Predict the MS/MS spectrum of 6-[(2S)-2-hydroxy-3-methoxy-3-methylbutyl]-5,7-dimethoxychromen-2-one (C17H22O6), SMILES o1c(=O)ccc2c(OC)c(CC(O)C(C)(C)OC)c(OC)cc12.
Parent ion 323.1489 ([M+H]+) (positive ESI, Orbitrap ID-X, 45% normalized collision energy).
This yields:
major [above 30% of base peak]: m/z 323.1483 [C17H23O6+], 259.0960 [C15H15O4+], 235.0598 [C12H11O5+], 220.0728 [C12H12O4+], 205.0493 [C11H9O4+]
moderate [5-30%]: m/z 291.1223 [C16H19O5+], 229.0491 [C13H9O4+], 227.0701 [C14H11O3+], 219.0649 [C12H11O4+], 207.0651 [C11H11O4+], 206.0571 [C11H10O4+], 193.0491 [C10H9O4+], 191.0699 [C11H11O3+], 190.0621 [C11H10O3+], 177.0543 [C10H9O3+], 175.0389 [C10H7O3+], 174.0675 [C11H10O2+], 161.0595 [C10H9O2+], 73.0646 [C4H9O+]
minor [below 5%]: m/z 189.0541 [C11H9O3+]
